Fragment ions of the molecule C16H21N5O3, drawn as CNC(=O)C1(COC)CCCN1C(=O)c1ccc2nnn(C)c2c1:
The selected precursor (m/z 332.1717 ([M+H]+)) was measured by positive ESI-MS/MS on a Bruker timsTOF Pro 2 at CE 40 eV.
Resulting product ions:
dominant: 114.0922 [C6H12NO+] / 127.0871 [C6H11N2O+] / 133.0644 / 160.0513 [C8H6N3O+] / 332.1721 [C16H22N5O3+]
intermediate: 104.0499 [C7H6N+] / 109.0770 [C6H9N2+] / 132.0454 [C8H6NO+] / 162.0670 [C8H8N3O+]
minor: 82.0669 [C5H8N+] / 96.0445 [C5H6NO+] / 178.0622 / 203.0931 [C10H11N4O+] / 256.0953 / 273.1373 [C14H17N4O2+] / 291.1444
Collision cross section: 183.7
